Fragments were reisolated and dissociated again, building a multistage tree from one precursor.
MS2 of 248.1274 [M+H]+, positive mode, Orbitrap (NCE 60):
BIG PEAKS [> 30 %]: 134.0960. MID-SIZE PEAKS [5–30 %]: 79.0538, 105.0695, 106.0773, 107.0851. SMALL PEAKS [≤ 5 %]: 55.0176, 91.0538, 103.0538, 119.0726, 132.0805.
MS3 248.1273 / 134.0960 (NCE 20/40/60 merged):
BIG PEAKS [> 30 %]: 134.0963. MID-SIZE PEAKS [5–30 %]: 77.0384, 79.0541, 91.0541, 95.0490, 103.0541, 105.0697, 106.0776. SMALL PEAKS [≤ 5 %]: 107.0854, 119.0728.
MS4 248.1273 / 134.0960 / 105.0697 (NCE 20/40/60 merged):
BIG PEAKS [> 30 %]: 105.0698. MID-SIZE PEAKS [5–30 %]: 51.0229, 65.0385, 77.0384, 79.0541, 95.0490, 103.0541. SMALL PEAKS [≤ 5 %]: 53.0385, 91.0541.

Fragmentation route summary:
C14H18NO3+, minus C5H6O3 gives C9H12N+, minus CH3N gives C8H9+
Q: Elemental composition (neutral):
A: C14H17NO3
Q: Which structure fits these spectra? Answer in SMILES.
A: Cc1ccc(N2CC(C(=O)O)CCC2=O)cc1C
